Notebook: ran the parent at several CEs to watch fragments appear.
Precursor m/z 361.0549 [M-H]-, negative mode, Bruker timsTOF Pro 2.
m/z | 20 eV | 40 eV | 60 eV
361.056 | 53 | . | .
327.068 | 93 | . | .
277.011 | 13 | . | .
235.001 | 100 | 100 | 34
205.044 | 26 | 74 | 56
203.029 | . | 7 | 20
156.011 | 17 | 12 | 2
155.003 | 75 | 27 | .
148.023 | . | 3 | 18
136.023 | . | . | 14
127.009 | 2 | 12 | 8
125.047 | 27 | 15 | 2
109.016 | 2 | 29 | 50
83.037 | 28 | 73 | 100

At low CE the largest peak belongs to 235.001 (C10H7N2OS2-); by high CE, 83.037 (C2H3N4-) is largest.
1. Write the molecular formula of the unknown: C14H14N6O2S2
2. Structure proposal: O=C(CSCc1nc2sc3c(c2c(=O)[nH]1)CCC3)Nc1nnc[nH]1
